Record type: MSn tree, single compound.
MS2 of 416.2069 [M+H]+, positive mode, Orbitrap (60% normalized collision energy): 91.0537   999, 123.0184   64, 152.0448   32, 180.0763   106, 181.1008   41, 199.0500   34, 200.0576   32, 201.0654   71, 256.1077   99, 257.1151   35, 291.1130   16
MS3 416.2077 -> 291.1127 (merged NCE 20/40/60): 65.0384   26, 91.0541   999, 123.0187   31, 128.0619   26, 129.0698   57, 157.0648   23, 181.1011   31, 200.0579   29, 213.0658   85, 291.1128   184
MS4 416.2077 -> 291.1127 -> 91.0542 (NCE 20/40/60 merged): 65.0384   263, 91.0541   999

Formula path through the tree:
C24H26N5O2+ -(C6H11N3)-> C18H15N2O2+ -(C11H8N2O2)-> C7H7+
formula: C24H25N5O2
smiles: O=C(NCCCn1ccnc1)c1cn(Cc2ccccc2)nc1OCc1ccccc1
